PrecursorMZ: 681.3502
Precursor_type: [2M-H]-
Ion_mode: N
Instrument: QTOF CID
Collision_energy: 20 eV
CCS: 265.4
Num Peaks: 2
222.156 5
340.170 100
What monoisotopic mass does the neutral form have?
341.1773
Formula:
C16H27N3O3S
Main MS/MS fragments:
340.170 C16H26N3O3S-
